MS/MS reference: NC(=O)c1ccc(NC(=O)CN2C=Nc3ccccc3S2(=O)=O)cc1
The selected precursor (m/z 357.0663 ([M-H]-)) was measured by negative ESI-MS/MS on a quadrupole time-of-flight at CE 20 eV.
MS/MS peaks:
strong (>30%): 357.0669
medium (5-30%): 181.0084 293.1054 161.0361 195.0233 160.0518 117.0468 221.0020
weak (<5%): 131.0620 211.0885
